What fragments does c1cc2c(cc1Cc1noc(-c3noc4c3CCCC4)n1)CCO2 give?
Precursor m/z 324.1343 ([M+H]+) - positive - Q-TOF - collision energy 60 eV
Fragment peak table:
TALL [>30%]: 105.0707 [C8H9+] 130.0627 133.0656 [C9H9O+] | MEDIUM [5-30%]: 77.0391 [C6H5+] 79.0550 [C6H7+] 103.0549 [C8H7+] 128.0513 131.0663 145.0771 [C9H9N2+] 159.0671 173.0720 [C10H9N2O+]
Ion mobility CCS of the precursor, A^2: 179.8
